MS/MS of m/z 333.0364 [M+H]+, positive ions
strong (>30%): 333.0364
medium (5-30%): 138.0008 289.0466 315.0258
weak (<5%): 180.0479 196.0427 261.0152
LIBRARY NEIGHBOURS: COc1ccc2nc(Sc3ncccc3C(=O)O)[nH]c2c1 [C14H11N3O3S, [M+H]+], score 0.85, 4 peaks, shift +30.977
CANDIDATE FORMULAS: C15H12N2O3S2 (+0.6 ppm), C12H13O9P (-1.8 ppm), C12H10F2N2O5S (+3.8 ppm), C20H9FO2S (-4.8 ppm); 58 CHNOPSFCl formulas within 5 ppm
FORMULA: C15H12N2O3S2
FRAGMENTS: 315.0258 C15H11N2O2S2+, 289.0466 C14H13N2OS2+, 138.0008 C6H4NOS+
RDBE: 11
SMILES: CCOc1ccc2nc(Sc3ncccc3C(=O)O)sc2c1
NAME: 2-[(6-ethoxy-1,3-benzothiazol-2-yl)sulfanyl]nicotinic acid
INSTRUMENT: Orbitrap ID-X
COLLISION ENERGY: NCE 20
